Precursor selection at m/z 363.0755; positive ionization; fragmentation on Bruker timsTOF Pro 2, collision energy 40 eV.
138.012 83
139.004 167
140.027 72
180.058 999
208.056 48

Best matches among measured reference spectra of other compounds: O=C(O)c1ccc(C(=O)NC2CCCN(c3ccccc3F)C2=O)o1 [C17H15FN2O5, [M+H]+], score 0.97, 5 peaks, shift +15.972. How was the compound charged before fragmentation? [M+H]+. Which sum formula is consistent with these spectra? C17H15ClN2O5. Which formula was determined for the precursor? C17H16ClN2O5+. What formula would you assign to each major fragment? 180.058 C10H11ClN+; 139.004 C6H3O4+; 138.012 C7H5ClN+. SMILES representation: O=C(O)c1ccc(C(=O)NC2CCCN(c3ccccc3Cl)C2=O)o1.
